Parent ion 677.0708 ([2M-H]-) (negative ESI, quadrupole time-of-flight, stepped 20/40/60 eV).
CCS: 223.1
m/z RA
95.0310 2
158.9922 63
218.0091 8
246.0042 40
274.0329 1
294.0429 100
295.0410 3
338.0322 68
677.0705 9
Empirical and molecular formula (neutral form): C12H12F3NO5S
Peak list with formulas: 246.0042 C9H6F2NO3S-; 218.0091 C8H6F2NO2S-; 158.9922 C6H4FO2S-
Equivalents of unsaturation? 6
Identified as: 4-[(3,3-difluoro-4-hydroxypiperidin-1-yl)sulfonyl]-2-fluorobenzoic acid
What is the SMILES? O=C(O)c1ccc(S(=O)(=O)N2CCC(O)C(F)(F)C2)cc1F
